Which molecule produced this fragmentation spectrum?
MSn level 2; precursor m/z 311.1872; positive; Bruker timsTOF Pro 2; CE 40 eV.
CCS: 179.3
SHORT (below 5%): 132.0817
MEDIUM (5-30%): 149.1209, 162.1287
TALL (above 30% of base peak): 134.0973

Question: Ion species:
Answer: [M+H]+
Question: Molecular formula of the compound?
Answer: C18H22N4O
Question: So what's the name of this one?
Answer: N-ethyl-2,4-dimethyl-N-{[3-(1-methyl-1H-pyrazol-4-yl)-1,2-oxazol-5-yl]methyl}aniline
Question: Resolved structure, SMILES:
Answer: CCN(Cc1cc(-c2cnn(C)c2)no1)c1ccc(C)cc1C
